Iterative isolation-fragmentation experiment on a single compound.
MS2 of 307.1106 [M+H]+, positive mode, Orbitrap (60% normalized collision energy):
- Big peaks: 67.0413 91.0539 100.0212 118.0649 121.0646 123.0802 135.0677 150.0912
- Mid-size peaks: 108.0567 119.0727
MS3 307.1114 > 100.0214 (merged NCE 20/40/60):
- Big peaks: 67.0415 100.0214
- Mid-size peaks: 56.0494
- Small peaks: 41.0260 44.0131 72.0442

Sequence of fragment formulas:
C15H19N2O3S+ -(C11H13NO3)-> C4H6NS+
Formula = C15H18N2O3S
Smiles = COc1cccc(C(CNC(=O)Nc2cccs2)OC)c1
